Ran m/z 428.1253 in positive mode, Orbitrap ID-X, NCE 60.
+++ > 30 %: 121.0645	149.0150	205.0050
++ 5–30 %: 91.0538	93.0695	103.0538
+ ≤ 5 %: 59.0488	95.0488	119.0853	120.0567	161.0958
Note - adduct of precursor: [M+H]+. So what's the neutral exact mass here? 427.1187. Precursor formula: C23H23ClNO5+. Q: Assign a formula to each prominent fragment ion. 205.0050 C11H6ClO2+, 149.0150 C9H6Cl+, 121.0645 C8H9O+. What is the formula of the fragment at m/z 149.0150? C9H6Cl+. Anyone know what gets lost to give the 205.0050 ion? C12H17NO3. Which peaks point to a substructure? 91.0538 = benzyl/tropylium. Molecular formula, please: C23H22ClNO5. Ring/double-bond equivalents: 13. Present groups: carboxylic acid, amide, benzene ring, furan, aryl chloride. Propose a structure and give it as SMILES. C(Cc1ccc(OC(C)(C)C(=O)O)cc1)NC(=O)c1ccc(-c2ccc(Cl)cc2)o1.
